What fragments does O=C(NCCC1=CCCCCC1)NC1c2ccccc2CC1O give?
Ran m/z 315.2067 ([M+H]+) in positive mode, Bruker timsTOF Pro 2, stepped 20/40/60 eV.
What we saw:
m/z: 77.039,79.055,81.071,91.055,103.055,105.070,115.055,123.117,133.065,150.092,183.150,315.207
RelativeIntensity: 7,10,11,5,8,28,8,6,100,16,34,15
ann: C6H5+,C6H7+,C6H9+,C7H7+,C8H7+,C8H9+,C9H7+,C9H15+,C9H9O+,C9H12NO+,C10H19N2O+,C19H27N2O2+
Ion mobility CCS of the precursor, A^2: 178.8
